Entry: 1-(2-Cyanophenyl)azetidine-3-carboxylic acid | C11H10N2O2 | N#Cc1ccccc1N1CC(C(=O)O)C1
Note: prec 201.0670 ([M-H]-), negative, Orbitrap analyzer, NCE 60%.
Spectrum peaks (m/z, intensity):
high | 41.0029 [C2HO-]
mid | 117.0454 [C7H5N2-]; 102.0344 [C7H4N-]; 115.0297 [C7H3N2-]
low | 141.0455 [C9H5N2-]
